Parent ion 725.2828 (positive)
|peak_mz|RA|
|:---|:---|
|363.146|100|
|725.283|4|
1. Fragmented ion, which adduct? [2M+H]+
2. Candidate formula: C20H18N4O3
3. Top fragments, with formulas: 363.146 C20H19N4O3+
4. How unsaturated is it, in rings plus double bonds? 14
5. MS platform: Bruker timsTOF Pro 2
6. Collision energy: 20 eV
7. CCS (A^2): 263.2
